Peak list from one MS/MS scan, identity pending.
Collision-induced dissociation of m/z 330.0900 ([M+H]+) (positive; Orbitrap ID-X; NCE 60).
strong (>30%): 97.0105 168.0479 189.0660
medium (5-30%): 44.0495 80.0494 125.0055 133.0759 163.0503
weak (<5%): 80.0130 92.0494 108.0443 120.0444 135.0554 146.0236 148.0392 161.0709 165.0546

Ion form [M+H]+; neutral M computed as 330.0900 - 1.0073 = 329.0827.
Entry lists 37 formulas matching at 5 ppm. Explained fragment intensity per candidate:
C11H16ClN7OS +0.5 ppm, 97%
C10H16N7O2PS +1.0 ppm, 99%
C16H15N3O3S -2.1 ppm, 100%
C9H12FN9O2S +2.6 ppm, 99%
C8H17ClFN7O2S -3.0 ppm, 91%
Most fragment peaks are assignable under C16H15N3O3S, so it is kept (-2.1 ppm, RDBE 11).
The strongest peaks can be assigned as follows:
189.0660 C10H9N2O2+, loss of C6H7NOS
168.0479 C8H10NOS+, loss of C8H6N2O2
125.0055 C6H5OS+, loss of C10H11N3O2
97.0105 C5H5S+, loss of C11H11N3O3
44.0495 C2H6N+, loss of C14H10N2O3S
Q: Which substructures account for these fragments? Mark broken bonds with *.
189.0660 *CCn1nc(-c2ccco2)ccc1=O
168.0479 *CCNC(=O)Cc1cccs1
125.0055 *C(=O)Cc1cccs1
97.0105 *Cc1cccs1
Conclusion: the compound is O=C(Cc1cccs1)NCCn1nc(-c2ccco2)ccc1=O, formula C16H15N3O3S.
